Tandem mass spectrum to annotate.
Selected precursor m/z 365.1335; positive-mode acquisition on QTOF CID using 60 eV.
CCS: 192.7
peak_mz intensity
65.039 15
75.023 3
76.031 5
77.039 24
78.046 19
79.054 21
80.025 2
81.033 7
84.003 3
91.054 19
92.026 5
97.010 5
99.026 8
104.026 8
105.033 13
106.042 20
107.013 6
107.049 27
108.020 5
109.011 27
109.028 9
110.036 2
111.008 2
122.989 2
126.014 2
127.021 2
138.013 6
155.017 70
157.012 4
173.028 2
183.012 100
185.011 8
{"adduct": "[M+H]+", "formula": "C18H21FN2O3S", "smiles": "CN(C)C(CNC(=O)c1cccc(S(C)(=O)=O)c1)c1cccc(F)c1", "name": "N-[2-(dimethylamino)-2-(3-fluorophenyl)ethyl]-3-methanesulfonylbenzamide"}
